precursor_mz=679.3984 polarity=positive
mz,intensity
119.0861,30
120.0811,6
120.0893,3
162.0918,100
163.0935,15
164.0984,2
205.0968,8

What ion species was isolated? [2M+H]+. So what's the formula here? C20H25N3O2. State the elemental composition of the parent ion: C40H51N6O4+. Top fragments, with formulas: 205.0968 C11H13N2O2+; 162.0918 C10H12NO+; 120.0811 C8H10N+; 119.0861 C9H11+. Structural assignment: CC(=O)Nc1cccc(C(C)NC(=O)NC(C)c2ccccc2C)c1. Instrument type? Bruker timsTOF Pro 2. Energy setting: 60 eV. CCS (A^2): 255.6.
